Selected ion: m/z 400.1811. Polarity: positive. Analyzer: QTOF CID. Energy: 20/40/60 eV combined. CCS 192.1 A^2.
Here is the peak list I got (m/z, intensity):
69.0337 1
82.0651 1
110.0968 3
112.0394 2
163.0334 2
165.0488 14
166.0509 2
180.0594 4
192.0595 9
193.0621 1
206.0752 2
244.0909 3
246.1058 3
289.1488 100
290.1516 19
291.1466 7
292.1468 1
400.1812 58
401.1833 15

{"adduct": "[M+H]+", "precursor_ion": "C20H26N5O2S+", "fragments": "289.1488 C15H21N4S+, 244.0909 C13H14N3S+, 192.0595 C9H10N3S+, 180.0594 C8H10N3S+, 165.0488 C8H9N2S+", "formula": "C20H25N5O2S", "smiles": "CCc1cc2c(N3CC4CN(C(=O)C5CCNC5=O)CC4(C)C3)ncnc2s1"}
